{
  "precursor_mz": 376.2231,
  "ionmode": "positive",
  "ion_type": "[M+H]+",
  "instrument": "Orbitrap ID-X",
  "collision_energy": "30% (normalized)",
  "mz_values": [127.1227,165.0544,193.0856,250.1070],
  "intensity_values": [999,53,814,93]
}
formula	C20H29N3O4
smiles	CCOc1ccc(C(=O)NCC(=O)N2CCN3CCCC3C2)cc1OCC
